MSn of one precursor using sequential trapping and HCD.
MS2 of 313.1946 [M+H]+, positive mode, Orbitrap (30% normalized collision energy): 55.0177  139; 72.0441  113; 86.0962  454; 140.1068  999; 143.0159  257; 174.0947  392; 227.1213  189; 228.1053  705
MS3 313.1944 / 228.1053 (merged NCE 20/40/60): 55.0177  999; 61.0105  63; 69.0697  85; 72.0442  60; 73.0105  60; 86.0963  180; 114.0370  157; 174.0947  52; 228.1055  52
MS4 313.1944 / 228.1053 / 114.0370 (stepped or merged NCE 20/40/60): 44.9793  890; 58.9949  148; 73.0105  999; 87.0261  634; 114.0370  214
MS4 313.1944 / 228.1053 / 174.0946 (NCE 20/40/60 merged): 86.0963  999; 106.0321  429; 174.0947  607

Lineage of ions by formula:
C16H29N2O2S+, minus C5H11N gives C11H18NO2S+, minus C6H10O2 gives C5H8NS+
C16H29N2O2S+, minus C5H11N gives C11H18NO2S+, minus C3H2O gives C8H16NOS+
Which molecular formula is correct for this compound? C16H28N2O2S
Give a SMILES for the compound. O=C(CCSCCC(=O)NC1CCCC1)NC1CCCC1
